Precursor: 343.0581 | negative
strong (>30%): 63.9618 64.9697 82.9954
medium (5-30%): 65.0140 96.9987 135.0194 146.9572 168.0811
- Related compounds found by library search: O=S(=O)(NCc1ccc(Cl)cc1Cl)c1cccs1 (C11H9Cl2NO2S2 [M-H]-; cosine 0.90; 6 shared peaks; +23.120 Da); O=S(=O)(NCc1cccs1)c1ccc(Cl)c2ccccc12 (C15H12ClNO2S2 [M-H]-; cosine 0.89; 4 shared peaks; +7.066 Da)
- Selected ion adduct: [M-H]-
- Candidate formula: C17H16N2O2S2
- Please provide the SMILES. Cc1cccc(-c2ncccc2CNS(=O)(=O)c2cccs2)c1
- Which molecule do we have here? N-{[2-(3-METHYLPHENYL)PYRIDIN-3-YL]METHYL}THIOPHENE-2-SULFONAMIDE
- Which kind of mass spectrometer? Orbitrap ID-X
- Which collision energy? 60% (normalized)
